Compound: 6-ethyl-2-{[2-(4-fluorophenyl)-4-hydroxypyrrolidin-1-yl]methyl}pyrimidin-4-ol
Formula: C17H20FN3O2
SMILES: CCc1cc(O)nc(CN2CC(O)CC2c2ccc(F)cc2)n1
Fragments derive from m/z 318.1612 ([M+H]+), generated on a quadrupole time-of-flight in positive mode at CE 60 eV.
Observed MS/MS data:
95.061 12 C5H7N2+
98.061 45 C5H8NO+
109.045 67 C7H6F+
109.077 11
115.055 23
125.072 47
127.055 9 C10H7+
133.045 12 C9H6F+
135.059 30 C9H8F+
137.071 16 C7H9N2O+
138.079 33 C7H10N2O+
145.045 13 C10H6F+
146.053 42 C10H7F+
148.056 20 C9H7FN+
161.065 18 C10H8FN+
162.072 100 C10H9FN+
